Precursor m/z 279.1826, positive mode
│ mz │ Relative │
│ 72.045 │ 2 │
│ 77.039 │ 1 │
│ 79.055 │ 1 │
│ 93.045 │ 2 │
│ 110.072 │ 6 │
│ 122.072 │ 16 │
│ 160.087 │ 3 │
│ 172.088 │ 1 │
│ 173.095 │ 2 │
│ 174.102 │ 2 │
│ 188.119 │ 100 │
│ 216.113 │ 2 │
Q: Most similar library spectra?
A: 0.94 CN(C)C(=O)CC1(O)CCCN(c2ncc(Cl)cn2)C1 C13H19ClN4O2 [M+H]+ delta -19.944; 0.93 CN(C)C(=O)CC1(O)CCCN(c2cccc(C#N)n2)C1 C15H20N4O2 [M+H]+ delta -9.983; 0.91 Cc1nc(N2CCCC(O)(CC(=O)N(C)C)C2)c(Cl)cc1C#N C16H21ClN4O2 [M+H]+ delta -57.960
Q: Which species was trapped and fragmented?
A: [M+H]+
Q: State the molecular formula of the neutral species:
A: C14H22N4O2
Q: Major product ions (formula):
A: 188.119 C11H14N3+, 122.072 C6H8N3+, 110.072 C5H8N3+
Q: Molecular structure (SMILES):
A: Cc1cnc(N2CCCC(O)(CC(=O)N(C)C)C2)nc1
Q: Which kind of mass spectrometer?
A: Bruker timsTOF Pro 2
Q: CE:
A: 40 eV
Q: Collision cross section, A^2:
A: 162.2
